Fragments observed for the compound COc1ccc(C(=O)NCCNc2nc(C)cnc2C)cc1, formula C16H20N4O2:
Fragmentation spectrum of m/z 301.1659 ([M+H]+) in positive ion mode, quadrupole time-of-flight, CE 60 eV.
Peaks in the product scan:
BEGIN PEAKS
77.038 100
79.054 8
80.049 3
92.026 50
107.049 40
124.087 2
135.045 83
178.087 2
END PEAKS
CCS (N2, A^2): 178.5
